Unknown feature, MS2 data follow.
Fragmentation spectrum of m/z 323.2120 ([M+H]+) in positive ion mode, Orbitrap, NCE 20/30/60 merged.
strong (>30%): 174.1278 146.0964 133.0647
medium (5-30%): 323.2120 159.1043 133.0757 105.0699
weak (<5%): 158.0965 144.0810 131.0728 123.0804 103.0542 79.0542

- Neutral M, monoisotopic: 322.2045
- Which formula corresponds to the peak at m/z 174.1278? C12H16N+
- Formula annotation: C21H26N2O
- Unsaturation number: 10
- Translate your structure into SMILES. Cc1ccc(C(=O)NCCc2ccc3c(c2)CCCN3C)cc1C
